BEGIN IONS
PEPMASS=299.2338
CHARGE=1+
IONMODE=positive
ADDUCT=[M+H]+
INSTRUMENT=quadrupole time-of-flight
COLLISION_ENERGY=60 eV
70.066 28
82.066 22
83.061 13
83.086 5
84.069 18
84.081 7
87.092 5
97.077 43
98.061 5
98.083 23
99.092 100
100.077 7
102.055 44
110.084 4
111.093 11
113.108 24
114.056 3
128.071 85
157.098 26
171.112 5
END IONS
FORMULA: C16H30N2O3
SMILES: C1CC1COCC(=O)N1CCN(CC(O)C(C)(C)C)CC1
